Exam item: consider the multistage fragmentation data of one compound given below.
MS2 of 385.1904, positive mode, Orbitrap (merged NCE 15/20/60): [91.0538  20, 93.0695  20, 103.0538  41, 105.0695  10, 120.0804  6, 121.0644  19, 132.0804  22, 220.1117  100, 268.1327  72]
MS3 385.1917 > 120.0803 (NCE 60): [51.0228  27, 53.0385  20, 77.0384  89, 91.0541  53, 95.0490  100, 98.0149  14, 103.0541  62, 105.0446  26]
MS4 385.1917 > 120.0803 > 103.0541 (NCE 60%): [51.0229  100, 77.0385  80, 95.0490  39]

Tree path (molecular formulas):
C25H25N2O2+ -(C17H15NO2)-> C8H10N+ -(H3N)-> C8H7+
Ion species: [M+H]+
Formula: C25H24N2O2
Enter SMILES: Cc1ccc(OCC(=O)NCC(c2ccccc2)c2c[nH]c3ccccc23)cc1
